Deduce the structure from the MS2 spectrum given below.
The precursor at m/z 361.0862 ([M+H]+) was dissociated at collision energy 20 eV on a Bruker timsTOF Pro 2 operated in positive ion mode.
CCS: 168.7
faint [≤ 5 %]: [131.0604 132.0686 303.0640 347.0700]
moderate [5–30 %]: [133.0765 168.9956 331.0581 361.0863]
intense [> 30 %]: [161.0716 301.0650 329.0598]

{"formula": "C17H16N2O5S", "smiles": "c1ccc2c(c1)N(C)C(=O)CN2S(=O)(=O)c1cccc(C(=O)OC)c1"}
